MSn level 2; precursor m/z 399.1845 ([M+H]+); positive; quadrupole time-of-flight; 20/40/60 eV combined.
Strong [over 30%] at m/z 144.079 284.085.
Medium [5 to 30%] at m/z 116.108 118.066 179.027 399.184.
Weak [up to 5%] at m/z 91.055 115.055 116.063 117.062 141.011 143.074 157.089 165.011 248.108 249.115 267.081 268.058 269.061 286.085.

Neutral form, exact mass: 398.1761. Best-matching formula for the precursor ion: C23H28ClN2O2+. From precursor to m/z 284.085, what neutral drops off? C6H13NO. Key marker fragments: 91.055 = benzyl/tropylium. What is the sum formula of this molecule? C23H27ClN2O2. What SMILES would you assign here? c1cccc(CN2CCC(CO)CC2)c1NCC1=Cc2cc(Cl)ccc2OC1.
